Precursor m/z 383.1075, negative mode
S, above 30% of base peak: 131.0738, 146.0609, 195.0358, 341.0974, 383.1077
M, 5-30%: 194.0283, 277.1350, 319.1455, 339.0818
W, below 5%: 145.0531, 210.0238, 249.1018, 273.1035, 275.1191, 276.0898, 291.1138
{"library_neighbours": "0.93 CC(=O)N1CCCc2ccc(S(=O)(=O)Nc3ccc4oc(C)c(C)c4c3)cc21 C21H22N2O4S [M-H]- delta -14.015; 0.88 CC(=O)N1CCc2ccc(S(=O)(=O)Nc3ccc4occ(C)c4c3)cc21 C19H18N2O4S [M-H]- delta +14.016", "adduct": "[M-H]-", "neutral_mass": "384.1144", "candidate_formulas": "C20H20N2O4S (+1.0 ppm), C11H19F3N8S2 (+5.6 ppm), C12H19ClF2N6O4 (+6.1 ppm), C10H21ClF4N6OS (+6.7 ppm); 152 CHNOPSFCl formulas within 10 ppm", "formula": "C20H20N2O4S", "fragments": "341.0974 C18H17N2O3S-, 339.0818 C18H15N2O3S-, 195.0358 C9H9NO2S-, 194.0283 C9H8NO2S-, 146.0609 C9H8NO-, 145.0531 C9H7NO-, 131.0738 C9H9N-", "groups": "amide, aniline nitrogen, sulfonamide, benzene ring, furan", "smiles": "c1cc(S(=O)(=O)Nc2ccc3occ(C)c3c2)cc2c1CCCN2C(C)=O", "instrument": "Bruker timsTOF Pro 2", "collision_energy": "40 eV", "ccs": "190.9"}
